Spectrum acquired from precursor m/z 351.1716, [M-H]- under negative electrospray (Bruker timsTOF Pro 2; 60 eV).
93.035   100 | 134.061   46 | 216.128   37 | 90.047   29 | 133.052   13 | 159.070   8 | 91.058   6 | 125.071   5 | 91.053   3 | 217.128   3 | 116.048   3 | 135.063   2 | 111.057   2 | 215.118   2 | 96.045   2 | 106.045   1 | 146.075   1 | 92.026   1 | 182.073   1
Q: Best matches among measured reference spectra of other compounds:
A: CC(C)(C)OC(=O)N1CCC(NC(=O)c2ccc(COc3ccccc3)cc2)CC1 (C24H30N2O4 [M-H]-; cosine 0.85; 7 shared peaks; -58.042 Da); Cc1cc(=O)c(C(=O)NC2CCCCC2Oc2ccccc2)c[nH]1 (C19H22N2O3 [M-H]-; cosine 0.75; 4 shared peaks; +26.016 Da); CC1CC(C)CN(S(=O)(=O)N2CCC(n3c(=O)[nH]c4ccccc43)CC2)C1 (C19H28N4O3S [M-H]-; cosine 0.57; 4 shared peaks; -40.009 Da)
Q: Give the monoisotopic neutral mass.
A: 352.1787
Q: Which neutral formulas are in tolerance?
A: C21H24N2O3 (+0.5 ppm), C11H22F2N8O3 (+1.7 ppm), C16H25ClN6O (+3.0 ppm), C11H25FN8O2S (-4.7 ppm); 47 CHNOPSFCl formulas within 10 ppm
Q: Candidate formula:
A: C21H24N2O3
Q: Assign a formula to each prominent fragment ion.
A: 216.128 C13H16N2O-, 134.061 C8H8NO-, 133.052 C8H7NO-, 93.035 C6H5O-, 90.047 C7H6-
Q: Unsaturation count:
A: 11
Q: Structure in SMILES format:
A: C(C)(=O)N1CCC(NC(=O)c2ccc(COc3ccccc3)cc2)CC1
